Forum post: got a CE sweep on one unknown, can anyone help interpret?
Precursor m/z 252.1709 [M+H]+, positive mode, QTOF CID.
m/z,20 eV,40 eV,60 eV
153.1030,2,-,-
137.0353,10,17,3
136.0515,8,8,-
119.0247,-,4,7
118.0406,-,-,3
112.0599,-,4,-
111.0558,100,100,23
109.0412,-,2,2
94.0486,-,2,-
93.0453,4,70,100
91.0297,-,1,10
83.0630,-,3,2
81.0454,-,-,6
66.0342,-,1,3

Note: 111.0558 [C5H7N2O+] is the top peak at low CE, replaced by 93.0453 [C5H5N2+] once the energy is high.
What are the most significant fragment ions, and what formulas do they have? 137.0353 C6H5N2O2+, 111.0558 C5H7N2O+, 93.0453 C5H5N2+, 91.0297 C5H3N2+
Formula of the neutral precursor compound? C13H21N3O2
Candidate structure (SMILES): CC(C)Oc1ncccc1NC(=O)NC(C)(C)C
